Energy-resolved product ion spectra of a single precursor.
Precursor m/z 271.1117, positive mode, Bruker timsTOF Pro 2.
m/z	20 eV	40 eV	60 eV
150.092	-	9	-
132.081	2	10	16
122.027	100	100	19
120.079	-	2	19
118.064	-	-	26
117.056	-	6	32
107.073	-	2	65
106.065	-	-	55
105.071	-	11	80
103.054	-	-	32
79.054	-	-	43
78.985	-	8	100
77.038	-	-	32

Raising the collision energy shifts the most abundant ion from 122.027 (C3H8NO2S+) to 78.985 (CH3O2S+).
1. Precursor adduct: [M+H]+
2. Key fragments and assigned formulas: 132.081 C9H10N+; 122.027 C3H8NO2S+; 120.079 C8H10N+; 118.064 C8H8N+; 107.073 C7H9N+; 106.065 C7H8N+; 105.071 C8H9+; 103.054 C8H7+
3. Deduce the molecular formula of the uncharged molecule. C12H18N2O3S
4. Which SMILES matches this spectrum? Cc1cccc(C)c1NC(=O)CN(C)S(C)(=O)=O
